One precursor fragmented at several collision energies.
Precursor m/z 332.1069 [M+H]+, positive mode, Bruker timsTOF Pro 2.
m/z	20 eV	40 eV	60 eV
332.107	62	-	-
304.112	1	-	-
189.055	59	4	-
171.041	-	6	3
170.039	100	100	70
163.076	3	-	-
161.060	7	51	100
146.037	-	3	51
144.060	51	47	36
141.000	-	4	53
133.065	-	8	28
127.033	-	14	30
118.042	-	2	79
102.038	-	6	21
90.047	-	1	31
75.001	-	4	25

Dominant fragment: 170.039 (C6H8N3OS+) at low energy, 161.060 (C10H9O2+) at high energy.
1. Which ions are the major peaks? 189.055 C11H9O3+; 170.039 C6H8N3OS+; 161.060 C10H9O2+; 144.060 C5H10N3S+; 133.065 C9H9O+; 127.033 C5H7N2S+; 90.047 C7H6+
2. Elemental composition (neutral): C16H17N3O3S
3. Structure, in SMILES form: CCCc1nnc(NC(=O)Cc2coc3ccc(OC)cc23)s1
